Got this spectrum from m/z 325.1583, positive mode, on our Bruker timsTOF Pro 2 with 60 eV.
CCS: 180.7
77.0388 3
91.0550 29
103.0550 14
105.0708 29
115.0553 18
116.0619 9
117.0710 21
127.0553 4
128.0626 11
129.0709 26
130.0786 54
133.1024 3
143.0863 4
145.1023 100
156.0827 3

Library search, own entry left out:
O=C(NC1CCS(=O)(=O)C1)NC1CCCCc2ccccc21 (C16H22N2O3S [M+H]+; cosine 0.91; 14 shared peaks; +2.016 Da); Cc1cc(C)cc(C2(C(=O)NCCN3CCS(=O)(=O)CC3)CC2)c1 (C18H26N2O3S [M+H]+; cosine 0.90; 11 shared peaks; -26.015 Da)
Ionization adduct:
[M+H]+
Which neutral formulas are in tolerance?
C16H24N2O3S (+0.8 ppm), C15H26ClFO4 (+2.0 ppm), C17H17FN6 (+3.6 ppm); 39 CHNOPSFCl formulas within 10 ppm
Formula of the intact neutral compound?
C16H24N2O3S
Which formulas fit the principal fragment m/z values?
145.1023 C11H13+, 130.0786 C10H10+, 91.0550 C7H7+
Please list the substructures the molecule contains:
amide; sulfonamide; benzene ring
Structure, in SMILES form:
CC(C)c1ccc(C2(C(=O)NCCS(N)(=O)=O)CCC2)cc1
